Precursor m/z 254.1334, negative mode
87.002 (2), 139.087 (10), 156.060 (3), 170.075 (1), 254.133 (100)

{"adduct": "[M-H]-", "candidate_formulas": "C12H21N3OS (+0.6 ppm), C10H23FNO3P (+2.8 ppm), C9H22FN3O2S (-3.9 ppm); 6 CHNOPSFCl formulas within 5 ppm", "formula": "C12H21N3OS", "precursor_ion": "C12H20N3OS-", "smiles": "CC(C)(C)c1nsc(NCC2(O)CCCC2)n1", "instrument": "Orbitrap ID-X", "collision_energy": "20% (normalized)"}
